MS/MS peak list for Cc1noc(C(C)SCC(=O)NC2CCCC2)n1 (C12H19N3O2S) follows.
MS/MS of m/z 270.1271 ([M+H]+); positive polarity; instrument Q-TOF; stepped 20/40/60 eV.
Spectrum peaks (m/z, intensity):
Product m/z	157.0435	185.0386	270.1275	158.0640	90.0012	113.0714	69.0452	184.0544	111.0558	86.0971	143.0278	159.0523
norm. int.	1000	844	742	580	302	298	286	194	147	136	133	118
annotation	C6H9N2OS+	C7H9N2O2S+	C12H20N3O2S+	C7H12NOS+	C2H4NOS+	C5H9N2O+	C3H5N2+	C7H10N3OS+	C5H7N2O+	C5H12N+	C5H7N2OS+	-
Collision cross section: 163.5
